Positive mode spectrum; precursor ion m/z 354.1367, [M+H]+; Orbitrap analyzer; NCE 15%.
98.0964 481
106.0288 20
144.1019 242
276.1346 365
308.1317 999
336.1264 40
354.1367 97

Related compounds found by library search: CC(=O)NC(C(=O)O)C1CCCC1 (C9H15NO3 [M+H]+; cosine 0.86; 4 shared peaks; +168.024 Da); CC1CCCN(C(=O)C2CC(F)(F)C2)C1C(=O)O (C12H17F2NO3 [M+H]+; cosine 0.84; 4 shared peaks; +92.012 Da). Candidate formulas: C20H20ClN3O (-0.2 ppm), C12H21ClF5N3O (+0.3 ppm), C19H20N3O2P (+0.3 ppm), C17H23NO5S (-0.8 ppm), C14H25Cl2F4N (-1.7 ppm); 36 CHNOPSFCl formulas within 5 ppm. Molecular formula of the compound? C17H23NO5S. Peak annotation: 336.1264 C17H22NO4S+; 308.1317 C16H22NO3S+; 144.1019 C7H14NO2+; 98.0964 C6H12N+. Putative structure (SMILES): CCS(=O)(=O)c1ccc(CC(=O)NC2(C(=O)O)CCCCC2)cc1.
